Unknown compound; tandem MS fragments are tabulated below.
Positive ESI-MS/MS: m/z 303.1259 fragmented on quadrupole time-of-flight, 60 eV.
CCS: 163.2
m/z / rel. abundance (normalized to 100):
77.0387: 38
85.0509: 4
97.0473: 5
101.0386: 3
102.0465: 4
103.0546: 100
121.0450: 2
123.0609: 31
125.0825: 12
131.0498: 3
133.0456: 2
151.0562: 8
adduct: [M+H]+
formula: C15H15FN4O2
smiles: O=C(Nc1nncn1C1CC1)C1CCOc2c(F)cccc21
